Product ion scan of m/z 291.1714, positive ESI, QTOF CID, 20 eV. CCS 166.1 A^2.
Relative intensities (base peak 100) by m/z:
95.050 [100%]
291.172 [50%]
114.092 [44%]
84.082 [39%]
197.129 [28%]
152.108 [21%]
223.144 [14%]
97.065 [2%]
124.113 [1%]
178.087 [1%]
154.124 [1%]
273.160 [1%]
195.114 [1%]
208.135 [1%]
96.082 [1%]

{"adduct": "[M+H]+", "formula": "C16H22N2O3", "smiles": "CC(c1ccco1)N(C(=O)NC1CC2CCC1O2)C1CC1"}
